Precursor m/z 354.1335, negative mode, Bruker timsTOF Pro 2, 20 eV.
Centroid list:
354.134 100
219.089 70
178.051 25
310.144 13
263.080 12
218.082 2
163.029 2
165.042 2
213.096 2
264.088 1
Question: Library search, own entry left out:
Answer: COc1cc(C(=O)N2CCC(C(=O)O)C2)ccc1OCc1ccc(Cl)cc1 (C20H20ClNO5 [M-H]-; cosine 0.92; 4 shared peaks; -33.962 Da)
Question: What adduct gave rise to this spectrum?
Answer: [M-H]-
Question: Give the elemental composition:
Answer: C20H21NO5
Question: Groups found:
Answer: carboxylic acid, amide, methoxy, benzene ring, pyrrolidine
Question: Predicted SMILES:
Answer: COc1cc(C(=O)N2CCC(C(=O)O)C2)ccc1OCc1ccccc1
